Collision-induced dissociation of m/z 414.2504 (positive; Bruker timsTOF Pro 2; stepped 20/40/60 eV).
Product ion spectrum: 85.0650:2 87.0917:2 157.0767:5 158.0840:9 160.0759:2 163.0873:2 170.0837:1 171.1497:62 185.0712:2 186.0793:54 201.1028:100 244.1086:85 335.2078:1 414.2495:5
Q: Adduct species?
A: [M+H]+
Q: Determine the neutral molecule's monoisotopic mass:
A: 413.2427
Q: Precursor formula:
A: C22H32N5O3+
Q: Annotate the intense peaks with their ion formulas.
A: 244.1086 C13H14N3O2+; 201.1028 C12H13N2O+; 171.1497 C9H19N2O+; 158.0840 C10H10N2+; 157.0767 C10H9N2+
Q: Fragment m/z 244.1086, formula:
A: C13H14N3O2+
Q: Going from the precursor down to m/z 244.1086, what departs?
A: C9H18N2O
Q: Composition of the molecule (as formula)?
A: C22H31N5O3
Q: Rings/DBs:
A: 10
Q: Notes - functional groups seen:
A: methoxy; tertiary amine; urea; benzene ring; piperazine; imidazole
Q: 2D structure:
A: COc1cccc(C(NC(=O)N2CCN(CC3CCCO3)CC2)c2nccn2C)c1
